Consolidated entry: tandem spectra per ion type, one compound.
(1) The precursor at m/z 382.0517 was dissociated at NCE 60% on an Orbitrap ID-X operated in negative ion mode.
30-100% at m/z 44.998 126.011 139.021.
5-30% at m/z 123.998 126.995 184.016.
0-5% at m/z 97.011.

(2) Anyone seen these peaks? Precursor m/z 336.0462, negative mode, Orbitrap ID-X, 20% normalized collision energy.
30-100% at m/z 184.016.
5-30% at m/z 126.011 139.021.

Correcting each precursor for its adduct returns 337.0535 from 382.0517 as [M+HCOO]-; 337.0535 from 336.0462 as [M-H]-.
Q: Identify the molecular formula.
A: C16H16ClNO3S
Q: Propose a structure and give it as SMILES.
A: CC(=O)c1ccc(CCNC(=O)COc2ccc(Cl)cc2)s1
